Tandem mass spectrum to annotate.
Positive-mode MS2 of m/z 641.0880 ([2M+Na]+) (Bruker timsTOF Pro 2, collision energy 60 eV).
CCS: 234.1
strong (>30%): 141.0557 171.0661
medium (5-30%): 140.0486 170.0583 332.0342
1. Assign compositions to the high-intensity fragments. 170.0583 C9H9NNaO+
2. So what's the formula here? C14H15NO3S2
3. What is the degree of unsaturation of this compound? 8
4. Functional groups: alcohol, aniline nitrogen, sulfonamide, benzene ring, thiophene
5. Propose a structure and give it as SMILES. Cc1ccc(S(=O)(=O)N2c3ccccc3CC2CO)s1
